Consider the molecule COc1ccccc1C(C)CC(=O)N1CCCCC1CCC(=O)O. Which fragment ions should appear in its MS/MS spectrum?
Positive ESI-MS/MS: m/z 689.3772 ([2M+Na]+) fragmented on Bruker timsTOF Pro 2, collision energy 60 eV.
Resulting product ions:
- major, over 30%: 356.184
- moderate, 5 to 30%: 162.090
- minor, up to 5%: 180.100 217.084
